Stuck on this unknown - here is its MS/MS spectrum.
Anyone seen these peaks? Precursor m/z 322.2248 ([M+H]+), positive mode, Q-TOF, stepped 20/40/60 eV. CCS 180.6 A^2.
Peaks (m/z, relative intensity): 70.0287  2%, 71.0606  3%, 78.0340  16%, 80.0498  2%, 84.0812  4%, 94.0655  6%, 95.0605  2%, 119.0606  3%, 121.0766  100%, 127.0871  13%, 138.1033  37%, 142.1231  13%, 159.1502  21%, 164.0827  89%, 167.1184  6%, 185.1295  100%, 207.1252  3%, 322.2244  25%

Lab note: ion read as [M+H]+, so M = 322.2248 - 1.0073 = 321.2175 Da.
Formula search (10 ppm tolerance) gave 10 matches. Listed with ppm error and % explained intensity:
C13H28FN5O3 -0.3 ppm, 59%
C14H32N3O3P -1.9 ppm, 38%
C16H27N5O2 +3.3 ppm, 100%
C13H31N5O2S -7.2 ppm, 37%
C21H27N3 -9.3 ppm, 41%
C16H27N5O2 (+3.3 ppm, RDBE 6) gives the best fit to the product ions.
Here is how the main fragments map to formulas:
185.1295 C9H17N2O2+, loss of C7H11N3
164.0827 C8H10N3O+, loss of C8H18N2O
159.1502 C8H19N2O+, loss of C8H9N3O
138.1033 C7H12N3+, loss of C9H16N2O2
127.0871 C6H11N2O+, loss of C10H17N3O
121.0766 C7H9N2+, loss of C9H19N3O2
78.0340 C5H4N+, loss of C11H24N4O2
Suggested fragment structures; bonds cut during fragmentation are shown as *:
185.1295 *C(=O)NCCN1CC(C)OC(C)C1
164.0827 *C(=O)NCCNc1ccccn1
159.1502 *NCCN1CC(C)OC(C)C1
138.1033 *NCCNc1ccccn1
Pretty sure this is N(CCN1CC(C)OC(C)C1)C(=O)NCCNc1ccccn1 - formula checks out as C16H27N5O2.
